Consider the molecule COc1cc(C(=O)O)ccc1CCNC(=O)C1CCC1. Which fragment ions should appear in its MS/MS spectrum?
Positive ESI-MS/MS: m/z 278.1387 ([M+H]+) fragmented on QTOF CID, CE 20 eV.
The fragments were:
- intense (over 30%): 149.060; 179.071; 196.098
- moderate (5 to 30%): 83.049; 161.060; 178.087; 260.129; 278.139
